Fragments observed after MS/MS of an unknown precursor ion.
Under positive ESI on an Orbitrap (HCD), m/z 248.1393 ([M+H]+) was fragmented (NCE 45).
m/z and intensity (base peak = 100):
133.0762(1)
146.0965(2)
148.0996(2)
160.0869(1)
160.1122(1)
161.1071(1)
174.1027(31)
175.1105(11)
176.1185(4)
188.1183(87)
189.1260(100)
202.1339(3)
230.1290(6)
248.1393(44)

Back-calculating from [M+H]+, 248.1393 - 1.0073 yields a neutral mass of 247.1320 Da.
Candidates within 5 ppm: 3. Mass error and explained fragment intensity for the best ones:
C13H17N3O2 -0.2 ppm, 100%
C8H18ClN7 +3.2 ppm, 0%
C10H18FN3O3 -4.8 ppm, 0%
Annotation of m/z 189.1260 as C11H15N3+ requires C13H17N3O2; C8H18ClN7 cannot supply it.
Best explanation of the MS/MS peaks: C13H17N3O2 (-0.2 ppm, RDBE 7).
Fragments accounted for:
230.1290 C13H16N3O+, loss of water (H2O)
202.1339 C12H16N3+, loss of formic acid (or H2O + CO) (CH2O2)
189.1260 C11H15N3+, loss of C2H3O2
188.1183 C11H14N3+, loss of acetic acid (C2H4O2)
176.1185 C10H14N3+, loss of C3H4O2
175.1105 C10H13N3+, loss of C3H5O2
174.1027 C10H12N3+, loss of C3H6O2 (methyl acetate or propionic acid)
Final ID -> Cc1nc2c(c(C)nn2C)c(C)c1CCC(=O)O | C13H17N3O2
